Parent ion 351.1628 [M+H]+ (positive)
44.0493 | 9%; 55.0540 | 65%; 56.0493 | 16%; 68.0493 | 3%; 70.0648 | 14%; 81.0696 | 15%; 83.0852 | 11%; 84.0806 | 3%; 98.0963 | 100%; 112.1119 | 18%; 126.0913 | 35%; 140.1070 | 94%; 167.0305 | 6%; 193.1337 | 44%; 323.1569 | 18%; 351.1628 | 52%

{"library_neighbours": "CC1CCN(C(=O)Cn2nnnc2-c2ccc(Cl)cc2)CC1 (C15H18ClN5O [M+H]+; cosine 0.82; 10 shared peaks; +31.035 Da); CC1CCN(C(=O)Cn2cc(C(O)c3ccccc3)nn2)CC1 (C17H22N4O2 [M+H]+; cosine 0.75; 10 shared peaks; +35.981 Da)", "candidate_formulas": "C17H20F2N4O2 (+0.3 ppm), C13H25F3O7 (+0.8 ppm), C16H27FO5S (-2.3 ppm); 32 CHNOPSFCl formulas within 5 ppm", "formula": "C17H20F2N4O2", "smiles": "CC1CCCCN1C(=O)Cn1cc(COc2cc(F)cc(F)c2)nn1", "instrument": "Orbitrap ID-X", "collision_energy": "NCE 15/20/30/60 merged"}
